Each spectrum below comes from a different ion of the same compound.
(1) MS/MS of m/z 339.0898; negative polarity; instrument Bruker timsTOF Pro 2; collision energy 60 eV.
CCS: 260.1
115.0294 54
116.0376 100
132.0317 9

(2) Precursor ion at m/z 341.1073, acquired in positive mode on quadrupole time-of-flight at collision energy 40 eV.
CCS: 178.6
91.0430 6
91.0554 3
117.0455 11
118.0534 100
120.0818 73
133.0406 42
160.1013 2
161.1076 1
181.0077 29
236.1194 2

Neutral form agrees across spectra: 340.0971 from 339.0898 as [M-H]-; 340.1000 from 341.1073 as [M+H]+.
- Chemical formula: C17H16N4O2S
- Top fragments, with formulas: from the [M+H]+ precursor, 181.0077 C7H5N2O2S+, 120.0818 C8H10N+, 118.0534 C7H6N2+, 117.0455 C7H5N2+, 91.0554 C7H7+
- Translate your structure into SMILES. Cc1cccc(N(CCC#N)S(=O)(=O)c2c[nH]c3ncccc23)c1
